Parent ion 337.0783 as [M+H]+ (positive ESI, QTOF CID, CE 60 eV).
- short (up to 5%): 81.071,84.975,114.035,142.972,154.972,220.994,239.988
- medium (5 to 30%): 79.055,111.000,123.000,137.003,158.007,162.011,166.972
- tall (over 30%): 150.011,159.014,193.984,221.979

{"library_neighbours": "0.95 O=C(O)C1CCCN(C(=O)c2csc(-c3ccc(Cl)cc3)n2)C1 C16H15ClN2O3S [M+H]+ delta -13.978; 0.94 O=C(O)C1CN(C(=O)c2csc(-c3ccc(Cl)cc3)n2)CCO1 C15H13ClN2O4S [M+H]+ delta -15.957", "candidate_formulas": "C12H10F2N8S (-2.1 ppm), C13H20O6S2 (+2.7 ppm), C16H17ClN2O2S (+3.3 ppm), C11H22Cl2O7 (-9.6 ppm); 110 CHNOPSFCl formulas within 10 ppm", "formula": "C16H17ClN2O2S", "precursor_ion": "C16H18ClN2O2S+", "groups": "amide, benzene ring, thiazole, aryl chloride", "smiles": "CC(NC(=O)c1csc(-c2ccc(Cl)cc2)n1)C1CCCO1", "name": "2-(4-chlorophenyl)-N-[1-(oxolan-2-yl)ethyl]-1,3-thiazole-4-carboxamide"}
